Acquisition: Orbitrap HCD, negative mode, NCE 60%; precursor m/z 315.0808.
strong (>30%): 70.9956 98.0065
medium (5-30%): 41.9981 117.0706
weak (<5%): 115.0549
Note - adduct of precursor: [M-H]-. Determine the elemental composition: C16H16N2O3S. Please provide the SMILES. C1(c2ccccc2)CN(C(=O)c2scnc2C)CC1C(=O)O.
